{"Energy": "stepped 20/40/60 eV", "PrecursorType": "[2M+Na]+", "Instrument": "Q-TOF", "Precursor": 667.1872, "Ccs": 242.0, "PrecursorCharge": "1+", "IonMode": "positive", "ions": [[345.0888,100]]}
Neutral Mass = 322.0987
Formula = C15H18N2O4S
